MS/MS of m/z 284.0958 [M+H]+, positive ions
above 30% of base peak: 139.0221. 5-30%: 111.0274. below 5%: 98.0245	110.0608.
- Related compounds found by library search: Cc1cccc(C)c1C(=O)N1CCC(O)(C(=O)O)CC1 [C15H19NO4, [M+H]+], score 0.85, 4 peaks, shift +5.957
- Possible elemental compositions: C10H18FNO5S (-1.6 ppm), C13H17NO4S (+2.5 ppm), C14H18FNS2 (+7.3 ppm); 25 CHNOPSFCl formulas within 10 ppm
- Write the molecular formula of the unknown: C13H17NO4S
- Key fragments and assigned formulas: 139.0221 C7H7OS+, 111.0274 C6H7S+
- Can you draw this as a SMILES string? Cc1scc(C(=O)N2CCC(O)(C(=O)O)CC2)c1C
- Molecule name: 1-(4,5-dimethylthiophene-3-carbonyl)-4-hydroxypiperidine-4-carboxylic acid
- Instrument: Bruker timsTOF Pro 2
- Collision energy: 40 eV
- CCS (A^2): 164.1
